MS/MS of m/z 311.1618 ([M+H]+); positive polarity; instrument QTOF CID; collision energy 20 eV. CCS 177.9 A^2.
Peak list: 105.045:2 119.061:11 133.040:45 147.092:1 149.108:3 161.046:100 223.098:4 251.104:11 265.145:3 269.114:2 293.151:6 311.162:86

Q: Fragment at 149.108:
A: C9H13N2+
Q: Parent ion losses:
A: H2O (water) to 293.151
Q: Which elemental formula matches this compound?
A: C16H18N6O
Q: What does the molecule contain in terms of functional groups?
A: amide; aniline nitrogen; benzene ring; pyridine
Q: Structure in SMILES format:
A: CCCNc1ccccc1NC(=O)c1cnc2c(c1)nnn2C
Q: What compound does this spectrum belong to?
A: 3-methyl-N-[2-(propylamino)phenyl]-3H-[1,2,3]triazolo[4,5-b]pyridine-6-carboxamide
